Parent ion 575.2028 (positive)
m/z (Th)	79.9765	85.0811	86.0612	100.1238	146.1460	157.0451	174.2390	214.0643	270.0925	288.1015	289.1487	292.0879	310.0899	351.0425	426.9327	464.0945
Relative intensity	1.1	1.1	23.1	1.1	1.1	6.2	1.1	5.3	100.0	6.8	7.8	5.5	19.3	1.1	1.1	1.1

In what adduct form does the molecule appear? [2M+H]+. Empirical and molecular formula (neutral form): C13H15F2NO4. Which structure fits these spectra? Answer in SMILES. CC(CNC(=O)Cc1ccc(OC(F)F)cc1)C(=O)O. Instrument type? Bruker timsTOF Pro 2. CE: 40 eV. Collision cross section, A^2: 220.5.
